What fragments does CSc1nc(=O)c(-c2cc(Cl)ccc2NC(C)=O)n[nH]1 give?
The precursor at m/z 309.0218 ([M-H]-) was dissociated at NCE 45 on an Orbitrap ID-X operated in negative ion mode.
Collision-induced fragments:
309.0204 = 250 | 267.0099 = 942 | 261.0172 = 53 | 248.9995 = 999 | 236.0217 = 39 | 219.0066 = 80 | 194.0114 = 397 | 193.0161 = 177 |
191.9959 = 176 | 179.0007 = 52 | 166.0054 = 549 | 163.9898 = 61 | 151.0059 = 71 | 57.9750 = 100 | 41.9980 = 163 | 41.0139 = 45
